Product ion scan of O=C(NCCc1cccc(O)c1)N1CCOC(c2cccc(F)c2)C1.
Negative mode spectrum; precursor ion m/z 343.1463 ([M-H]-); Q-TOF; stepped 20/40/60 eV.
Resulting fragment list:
#m/z, Rel. Int. (%), annotation
162.056, 100, C9H8NO2-
343.147, 42, C19H20FN2O3-
137.041, 24, C8H6FO-
107.051, 23, 
180.083, 21, C10H11FNO-
150.073, 18, C9H9FN-
95.031, 7, C6H4F-
205.099, 7, 
119.050, 6, C8H7O-
Ion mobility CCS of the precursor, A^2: 178.7
